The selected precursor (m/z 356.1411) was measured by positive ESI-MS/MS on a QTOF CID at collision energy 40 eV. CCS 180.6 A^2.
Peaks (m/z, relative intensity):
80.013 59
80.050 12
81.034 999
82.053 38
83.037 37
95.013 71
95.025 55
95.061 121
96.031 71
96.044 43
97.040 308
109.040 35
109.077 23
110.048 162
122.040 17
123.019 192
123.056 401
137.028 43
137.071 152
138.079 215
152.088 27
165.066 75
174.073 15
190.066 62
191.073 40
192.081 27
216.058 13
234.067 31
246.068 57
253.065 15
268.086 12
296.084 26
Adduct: [M+H]+
Neutral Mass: 355.1332
Precursor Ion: C19H19FN3O3+
Fragments: 138.079 C7H10N2O+; 123.056 C6H7N2O+; 123.019 C5H3N2O2+; 97.040 C4H5N2O+; 81.034 C5H5O+
Formula: C19H18FN3O3
Rdbe: 12
Groups: amide; benzene ring; furan; aryl fluoride
Smiles: CCCn1nc(C(=O)N(Cc2ccco2)c2ccccc2F)ccc1=O
Name: N-(2-fluorophenyl)-N-[(furan-2-yl)methyl]-6-oxo-1-propyl-1,6-dihydropyridazine-3-carboxamide
